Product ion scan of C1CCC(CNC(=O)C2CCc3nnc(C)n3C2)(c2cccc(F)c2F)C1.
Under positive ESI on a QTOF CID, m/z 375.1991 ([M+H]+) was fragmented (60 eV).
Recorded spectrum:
110.072; 7 | 124.088; 4 | 127.036; 50 C7H5F2+ | 133.046; 6 | 134.072; 5 | 136.088; 100 | 141.052; 3 C8H7F2+ | 153.052; 17 C9H7F2+
Ion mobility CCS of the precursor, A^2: 185.0
